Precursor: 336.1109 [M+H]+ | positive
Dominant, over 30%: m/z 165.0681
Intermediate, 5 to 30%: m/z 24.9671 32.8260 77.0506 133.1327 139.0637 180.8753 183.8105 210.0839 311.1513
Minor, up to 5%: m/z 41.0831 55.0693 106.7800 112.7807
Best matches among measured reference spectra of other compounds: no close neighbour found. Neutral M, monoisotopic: 335.1037. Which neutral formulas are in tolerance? C16H18ClN3O3 (-0.1 ppm), C8H16F3N5O6 (-4.9 ppm), C17H13N5O3 (+5.3 ppm), C11H24ClF2N3S2 (-9.6 ppm); 71 CHNOPSFCl formulas within 10 ppm. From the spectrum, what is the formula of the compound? C16H18ClN3O3. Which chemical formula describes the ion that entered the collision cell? C16H19ClN3O3+. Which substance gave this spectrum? 2-(4-chloro-3-methylphenoxy)-1-[3-(3-methyl-1,2,4-oxadiazol-5-yl)pyrrolidin-1-yl]ethan-1-one. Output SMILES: Cc1noc(C2CCN(C(=O)COc3ccc(Cl)c(C)c3)C2)n1. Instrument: Bruker timsTOF Pro 2. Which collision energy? 40 eV. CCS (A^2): 255.7.
